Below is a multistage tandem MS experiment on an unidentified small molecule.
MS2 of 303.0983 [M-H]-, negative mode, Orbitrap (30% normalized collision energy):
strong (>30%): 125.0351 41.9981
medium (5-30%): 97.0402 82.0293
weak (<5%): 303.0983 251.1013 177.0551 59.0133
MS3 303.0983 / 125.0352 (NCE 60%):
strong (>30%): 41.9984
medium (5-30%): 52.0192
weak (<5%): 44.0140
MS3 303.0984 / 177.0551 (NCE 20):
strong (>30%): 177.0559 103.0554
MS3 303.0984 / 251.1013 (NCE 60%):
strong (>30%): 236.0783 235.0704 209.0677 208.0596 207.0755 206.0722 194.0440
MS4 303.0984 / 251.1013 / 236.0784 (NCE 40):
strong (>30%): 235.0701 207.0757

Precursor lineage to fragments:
C15H15N2O5-, minus C10H10O3 gives C5H5N2O2-
C15H15N2O5-, minus C5H6N2O2 gives C10H9O3-
Give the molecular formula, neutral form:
C15H16N2O5
Proposed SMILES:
COc1cccc(C(CC(=O)O)NC(=O)c2ncoc2C)c1
